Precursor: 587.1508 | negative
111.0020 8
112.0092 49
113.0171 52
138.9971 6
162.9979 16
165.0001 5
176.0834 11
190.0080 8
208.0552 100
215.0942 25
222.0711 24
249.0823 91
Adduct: [2M-H]-
Formula: C12H14N4O3S
Fragments: 249.0823 C11H13N4OS-; 113.0171 C4H5N2S-; 111.0020 C4H3N2S-
Name: 2-{[(1-propyl-1H-pyrazol-4-yl)formamido]methyl}-1,3-thiazole-4-carboxylic acid
Smiles: C(C)Cn1cc(C(=O)NCc2nc(C(=O)O)cs2)cn1
Instrument: Bruker timsTOF Pro 2
Collision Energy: 60 eV
Ccs: 234.0
